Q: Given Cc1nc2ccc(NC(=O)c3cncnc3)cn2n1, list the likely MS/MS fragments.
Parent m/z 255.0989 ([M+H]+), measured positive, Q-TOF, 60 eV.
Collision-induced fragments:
# Ion m/z;relative abundance;label
79.0300;33;C4H3N2+
80.0376;100;C4H4N2+
81.0451;21;C4H5N2+
82.0294;13;
103.0297;8;C6H3N2+
106.0407;8;C5H4N3+
107.0245;19;C5H3N2O+
108.0559;12;
121.0639;63;
132.0560;7;C7H6N3+
148.0748;27;
175.0622;6;C8H7N4O+
